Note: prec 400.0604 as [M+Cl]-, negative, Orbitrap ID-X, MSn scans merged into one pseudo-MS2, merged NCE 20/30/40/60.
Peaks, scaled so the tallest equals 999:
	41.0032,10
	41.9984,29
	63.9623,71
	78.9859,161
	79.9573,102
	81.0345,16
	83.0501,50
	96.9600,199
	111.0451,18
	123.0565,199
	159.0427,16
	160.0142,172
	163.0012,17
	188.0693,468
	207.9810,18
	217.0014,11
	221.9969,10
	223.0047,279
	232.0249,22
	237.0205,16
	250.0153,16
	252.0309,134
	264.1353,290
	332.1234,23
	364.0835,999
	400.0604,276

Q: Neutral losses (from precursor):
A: ClH (hydrogen chloride) to 364.0835
Q: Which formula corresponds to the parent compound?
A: C15H18F3NO4S
Q: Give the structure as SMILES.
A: CS(=O)(=O)c1cc(CNC(=O)C2(O)CCCC2)cc(C(F)(F)F)c1
